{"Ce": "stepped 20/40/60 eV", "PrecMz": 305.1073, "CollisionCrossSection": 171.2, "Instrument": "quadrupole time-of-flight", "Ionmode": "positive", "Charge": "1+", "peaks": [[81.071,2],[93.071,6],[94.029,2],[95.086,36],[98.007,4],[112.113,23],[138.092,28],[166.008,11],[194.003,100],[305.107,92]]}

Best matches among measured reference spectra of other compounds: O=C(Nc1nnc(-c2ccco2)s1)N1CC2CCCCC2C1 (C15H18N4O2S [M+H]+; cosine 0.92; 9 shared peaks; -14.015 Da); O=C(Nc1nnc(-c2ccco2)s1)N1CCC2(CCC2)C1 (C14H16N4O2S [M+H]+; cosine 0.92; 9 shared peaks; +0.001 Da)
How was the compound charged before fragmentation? [M+H]+
Possible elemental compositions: C14H16N4O2S (+2.1 ppm), C13H18ClF5 (-5.6 ppm), C11H14F2N4O4 (+5.6 ppm); 51 CHNOPSFCl formulas within 10 ppm
Anyone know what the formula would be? C14H16N4O2S
Main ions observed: 194.003 C7H4N3O2S+; 166.008 C6H4N3OS+; 138.092 C8H12NO+; 112.113 C7H14N+; 95.086 C7H11+; 93.071 C7H9+
Hydrogen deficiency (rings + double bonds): 9
What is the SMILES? c1coc(-c2nnc(NC(=O)N3CC4CCCC4C3)s2)c1
